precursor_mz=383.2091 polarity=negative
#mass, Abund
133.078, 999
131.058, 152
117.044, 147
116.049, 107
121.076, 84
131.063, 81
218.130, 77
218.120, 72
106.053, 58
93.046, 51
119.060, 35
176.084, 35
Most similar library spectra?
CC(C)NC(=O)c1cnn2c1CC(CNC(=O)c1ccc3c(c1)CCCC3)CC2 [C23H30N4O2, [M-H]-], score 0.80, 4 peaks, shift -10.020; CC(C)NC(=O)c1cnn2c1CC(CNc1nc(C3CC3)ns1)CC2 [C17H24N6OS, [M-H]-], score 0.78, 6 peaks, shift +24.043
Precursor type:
[M-H]-
Molecular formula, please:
C21H28N4O3
Peak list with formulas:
218.130 C12H16N3O-; 218.120 C13H16NO2-; 133.078 C8H9N2-; 131.063 C8H7N2-; 121.076 C7H9N2-; 117.044 C7H5N2-; 116.049 C8H6N-; 93.046 C5H5N2-
What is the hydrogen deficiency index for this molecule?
10
Structure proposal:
COCc1ccc(C(=O)NCC2CCn3ncc(C(=O)NC(C)C)c3C2)cc1
Instrument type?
Bruker timsTOF Pro 2
CE:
60 eV
CCS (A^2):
195.7
